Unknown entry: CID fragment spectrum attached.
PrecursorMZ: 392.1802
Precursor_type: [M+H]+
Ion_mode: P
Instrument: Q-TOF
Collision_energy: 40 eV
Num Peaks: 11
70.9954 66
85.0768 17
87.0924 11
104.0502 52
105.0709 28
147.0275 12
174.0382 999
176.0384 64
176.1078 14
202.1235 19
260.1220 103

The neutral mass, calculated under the [M+H]+ assumption, is 392.1802 - 1.0073 = 391.1729 Da.
95 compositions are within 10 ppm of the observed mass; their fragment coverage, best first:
C20H26FN3O2S -0.1 ppm, 100%
C11H28F2N7O2PS -0.4 ppm, 100%
C23H25N3OS +2.8 ppm, 100%
C13H23F2N9OS +3.8 ppm, 100%
Equal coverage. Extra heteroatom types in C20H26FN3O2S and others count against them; C23H25N3OS stands (+2.8 ppm, RDBE 13).
Sub-formulas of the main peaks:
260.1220 C14H18N3S+, loss of C9H8O
174.0382 C10H8NS+, loss of C13H18N2O
Explained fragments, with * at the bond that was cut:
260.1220 *N1CCN(Cc2csc(-c3ccccc3)n2)CC1
174.0382 *Cc1csc(-c2ccccc2)n1
Hence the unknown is O=C(CCc1ccccc1)N1CCN(Cc2csc(-c3ccccc3)n2)CC1, corresponding to C23H25N3OS.
Similar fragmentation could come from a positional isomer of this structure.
